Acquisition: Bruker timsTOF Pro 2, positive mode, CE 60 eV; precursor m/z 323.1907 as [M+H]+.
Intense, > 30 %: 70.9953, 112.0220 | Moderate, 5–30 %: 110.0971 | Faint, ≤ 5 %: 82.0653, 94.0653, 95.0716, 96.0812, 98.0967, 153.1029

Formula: C16H26N4OS
Smiles: C=C(C)CNC(=O)NCC1CCN(Cc2csc(C)n2)CC1
